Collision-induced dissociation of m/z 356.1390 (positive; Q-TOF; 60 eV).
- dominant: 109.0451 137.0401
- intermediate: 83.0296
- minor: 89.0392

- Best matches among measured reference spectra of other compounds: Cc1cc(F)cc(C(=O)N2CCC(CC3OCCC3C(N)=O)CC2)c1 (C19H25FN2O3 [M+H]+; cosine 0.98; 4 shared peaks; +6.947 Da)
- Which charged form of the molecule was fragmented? [M+H]+
- Mass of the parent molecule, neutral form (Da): 355.1308
- Which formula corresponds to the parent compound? C17H17F4N3O
- Does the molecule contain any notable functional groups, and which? amide, benzene ring, piperidine, imidazole, trifluoromethyl, aryl fluoride
- Identify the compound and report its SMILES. Cc1cc(F)ccc1C(=O)N1CCCC(c2ncc(C(F)(F)F)[nH]2)C1
